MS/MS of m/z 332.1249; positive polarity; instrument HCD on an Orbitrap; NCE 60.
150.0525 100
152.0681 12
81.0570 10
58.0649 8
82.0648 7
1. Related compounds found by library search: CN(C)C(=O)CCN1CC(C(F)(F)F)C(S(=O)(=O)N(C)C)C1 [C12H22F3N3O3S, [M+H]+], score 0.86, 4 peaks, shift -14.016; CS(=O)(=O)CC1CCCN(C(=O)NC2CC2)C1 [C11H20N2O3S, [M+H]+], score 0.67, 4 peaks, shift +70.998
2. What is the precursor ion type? [M+H]+
3. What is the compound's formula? C11H20F3N3O3S
4. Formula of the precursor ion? C11H21F3N3O3S+
5. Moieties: amide; tertiary amine; sulfonamide; pyrrolidine; trifluoromethyl
6. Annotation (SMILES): CCNC(=O)CN1CC(C(F)(F)F)C(S(=O)(=O)N(C)C)C1
